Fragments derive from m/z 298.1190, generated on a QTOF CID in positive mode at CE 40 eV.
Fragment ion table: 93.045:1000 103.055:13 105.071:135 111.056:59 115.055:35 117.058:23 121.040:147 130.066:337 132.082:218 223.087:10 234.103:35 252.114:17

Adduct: [M+H]+. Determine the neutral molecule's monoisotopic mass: 297.1113. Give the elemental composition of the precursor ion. C16H16N3O3+. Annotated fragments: 132.082 C9H10N+, 130.066 C9H8N+, 93.045 C5H5N2+. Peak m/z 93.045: C5H5N2+. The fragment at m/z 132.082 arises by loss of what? C7H6N2O3. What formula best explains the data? C16H15N3O3. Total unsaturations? 11. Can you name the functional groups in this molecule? carboxylic acid, amide, benzene ring. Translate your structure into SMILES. O=C(O)C1Cc2ccccc2CN1C(=O)c1cnc(C)cn1. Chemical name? 2-(5-methylpyrazine-2-carbonyl)-1,2,3,4-tetrahydroisoquinoline-3-carboxylic acid.
